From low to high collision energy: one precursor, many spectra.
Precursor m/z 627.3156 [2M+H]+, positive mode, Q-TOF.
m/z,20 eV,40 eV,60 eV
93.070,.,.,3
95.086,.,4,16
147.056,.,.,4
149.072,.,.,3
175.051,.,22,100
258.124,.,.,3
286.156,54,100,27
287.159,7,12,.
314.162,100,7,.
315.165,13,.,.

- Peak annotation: 314.162 C16H20N5O2+; 95.086 C7H11+
- Determine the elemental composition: C16H19N5O2
- What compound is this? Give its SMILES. COc1ccc(C(=O)N2CCC3(CCC3)C2)cc1-n1cnnn1
